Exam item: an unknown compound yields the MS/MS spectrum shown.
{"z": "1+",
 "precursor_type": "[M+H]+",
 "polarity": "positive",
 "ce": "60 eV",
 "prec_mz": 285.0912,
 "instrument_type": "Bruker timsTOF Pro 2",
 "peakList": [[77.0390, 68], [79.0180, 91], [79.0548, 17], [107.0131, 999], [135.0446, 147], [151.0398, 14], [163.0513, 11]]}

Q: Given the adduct [M+H]+, what is the neutral mass? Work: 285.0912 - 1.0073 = 284.0839 Da.
Tolerance 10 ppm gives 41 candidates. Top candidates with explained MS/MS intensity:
C12H16N2O4S +3.0 ppm, 100%
C14H17ClO4 +8.4 ppm, 100%
C13H17O5P +9.0 ppm, 100%
Peak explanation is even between C12H16N2O4S and C14H17ClO4. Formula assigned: C12H16N2O4S (+3.0 ppm, RDBE 6).
Observed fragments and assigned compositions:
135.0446 C8H7O2+, loss of C4H10N2O2S
107.0131 C6H3O2+, loss of C6H14N2O2S
79.0180 C5H3O+, loss of C7H14N2O3S
77.0390 C6H5+, loss of C6H12N2O4S; phenyl
So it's c12ccc(S(=O)(=O)N3CCC(N)C3)cc1OCCO2, which fits C12H16N2O4S.
